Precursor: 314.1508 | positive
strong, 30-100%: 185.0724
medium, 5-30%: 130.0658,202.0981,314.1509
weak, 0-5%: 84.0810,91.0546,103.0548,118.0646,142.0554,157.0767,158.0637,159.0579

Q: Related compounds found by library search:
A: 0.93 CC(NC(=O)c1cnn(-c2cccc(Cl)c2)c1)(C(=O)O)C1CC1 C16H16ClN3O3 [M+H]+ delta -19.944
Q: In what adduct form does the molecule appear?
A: [M+H]+
Q: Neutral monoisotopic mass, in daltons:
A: 313.1426
Q: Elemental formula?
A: C17H19N3O3
Q: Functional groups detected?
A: carboxylic acid; amide; benzene ring; pyrazole
Q: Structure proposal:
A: Cc1ccccc1-n1cc(C(=O)NC(C)(C(=O)O)C2CC2)cn1
Q: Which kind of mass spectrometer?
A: Bruker timsTOF Pro 2
Q: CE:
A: 20/40/60 eV combined
Q: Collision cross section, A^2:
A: 179.2
